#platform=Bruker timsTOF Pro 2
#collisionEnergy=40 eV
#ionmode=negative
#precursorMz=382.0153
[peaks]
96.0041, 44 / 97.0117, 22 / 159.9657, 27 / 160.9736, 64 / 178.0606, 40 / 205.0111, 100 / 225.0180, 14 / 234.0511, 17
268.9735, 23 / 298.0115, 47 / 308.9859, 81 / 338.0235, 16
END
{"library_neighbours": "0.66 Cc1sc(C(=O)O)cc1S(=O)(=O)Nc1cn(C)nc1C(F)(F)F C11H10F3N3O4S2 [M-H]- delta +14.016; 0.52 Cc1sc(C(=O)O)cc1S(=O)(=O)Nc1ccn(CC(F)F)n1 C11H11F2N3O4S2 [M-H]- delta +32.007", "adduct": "[M-H]-", "neutral_mass": "383.0221", "formula": "C12H12F3N3O4S2", "rdbe": "7", "name": "4-{[1-ethyl-5-(trifluoromethyl)-1H-pyrazol-4-yl]sulfamoyl}-5-methylthiophene-2-carboxylic acid", "smiles": "n1cc(NS(=O)(=O)c2cc(C(=O)O)sc2C)c(C(F)(F)F)n1CC"}
